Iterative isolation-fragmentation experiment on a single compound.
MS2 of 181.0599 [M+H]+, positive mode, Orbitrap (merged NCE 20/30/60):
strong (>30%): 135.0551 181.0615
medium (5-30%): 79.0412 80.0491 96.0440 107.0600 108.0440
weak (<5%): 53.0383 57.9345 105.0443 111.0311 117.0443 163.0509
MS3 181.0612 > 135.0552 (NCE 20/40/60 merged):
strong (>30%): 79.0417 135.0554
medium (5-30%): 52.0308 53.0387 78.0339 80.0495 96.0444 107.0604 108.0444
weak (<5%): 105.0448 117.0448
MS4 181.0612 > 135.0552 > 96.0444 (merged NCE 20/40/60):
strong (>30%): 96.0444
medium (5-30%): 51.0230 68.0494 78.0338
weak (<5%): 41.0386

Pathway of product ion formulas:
C8H9N2O3+ -(CH2O2)-> C7H7N2O+ -(C2HN)-> C5H6NO+
Elemental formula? C8H8N2O3. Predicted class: Organic acids and derivatives > Carboxylic acids and derivatives > Amino acids, peptides, and analogues. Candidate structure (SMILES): C(=O)(O)CNC(=O)c1cccnc1. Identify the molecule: Nicotinuric acid.
